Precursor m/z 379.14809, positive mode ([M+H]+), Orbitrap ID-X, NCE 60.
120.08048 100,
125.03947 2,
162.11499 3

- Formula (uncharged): C19H23FN2O3S
- Degree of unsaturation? 9
- Connectivity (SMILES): O=S(=O)(CCCOc1ccc(F)cc1)N1CCN(c2ccccc2)CC1
